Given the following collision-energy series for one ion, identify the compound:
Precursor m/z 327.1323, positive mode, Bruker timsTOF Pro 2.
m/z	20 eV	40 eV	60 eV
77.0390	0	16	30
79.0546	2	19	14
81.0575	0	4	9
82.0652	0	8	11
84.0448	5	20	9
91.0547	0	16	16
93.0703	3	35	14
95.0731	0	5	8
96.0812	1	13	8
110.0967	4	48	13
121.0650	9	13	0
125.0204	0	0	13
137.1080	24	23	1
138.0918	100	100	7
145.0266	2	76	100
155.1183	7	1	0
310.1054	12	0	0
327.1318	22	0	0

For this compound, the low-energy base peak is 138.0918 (C8H12NO+) and the high-energy base peak is 145.0266 (C7H4F3+).
- Which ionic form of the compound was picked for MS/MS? [M+H]+
- So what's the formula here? C16H17F3N2O2
- Predicted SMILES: O=C1CCC(NC(=O)Cc2cc(F)c(F)cc2F)C(C2CC2)N1
